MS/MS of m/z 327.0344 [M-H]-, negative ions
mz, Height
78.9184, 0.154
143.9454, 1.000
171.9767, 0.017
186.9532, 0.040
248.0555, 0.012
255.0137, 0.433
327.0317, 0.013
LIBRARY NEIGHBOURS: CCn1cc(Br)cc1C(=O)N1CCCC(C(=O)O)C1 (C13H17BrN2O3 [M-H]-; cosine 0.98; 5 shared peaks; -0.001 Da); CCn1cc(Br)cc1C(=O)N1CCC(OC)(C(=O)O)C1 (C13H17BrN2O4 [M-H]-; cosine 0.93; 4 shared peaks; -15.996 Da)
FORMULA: C13H17BrN2O3
SMILES: CCn1cc(Br)cc1C(=O)N1CCC(C(=O)O)CC1
INSTRUMENT: Bruker timsTOF Pro 2
COLLISION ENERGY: 40 eV
CCS: 184.2
